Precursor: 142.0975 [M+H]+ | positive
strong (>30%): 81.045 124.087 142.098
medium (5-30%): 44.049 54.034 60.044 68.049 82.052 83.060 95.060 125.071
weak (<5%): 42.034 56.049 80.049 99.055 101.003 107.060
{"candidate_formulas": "C6H11N3O (+0.1 ppm)", "formula": "C6H11N3O", "fragments": "125.071 C6H9N2O+, 124.087 C6H10N3+, 95.060 C5H7N2+, 83.060 C4H7N2+, 81.045 C4H5N2+, 60.044 C2H6NO+, 54.034 C3H4N+, 44.049 C2H6N+", "name": "L-histidinol", "smiles": "NC(CO)Cc1cnc[nH]1", "main_family": "Enterobacteriaceae", "instrument": "Orbitrap ID-X", "collision_energy": "NCE 15/20/30/60 merged"}
